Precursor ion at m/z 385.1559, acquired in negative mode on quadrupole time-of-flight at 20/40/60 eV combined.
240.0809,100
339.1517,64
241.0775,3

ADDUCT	[M+HCOO]-
FORMULA	C15H24N4O3S
RDBE	6
SMILES	CC(C)(C)NC(=O)N1CCN(c2ccc(S(N)(=O)=O)cc2)CC1
